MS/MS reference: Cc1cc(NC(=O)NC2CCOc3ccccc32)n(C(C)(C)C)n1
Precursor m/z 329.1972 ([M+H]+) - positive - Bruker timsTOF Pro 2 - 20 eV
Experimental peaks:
masses: [105.071, 124.051, 133.065, 141.078]
heights: [3, 13, 56, 100]
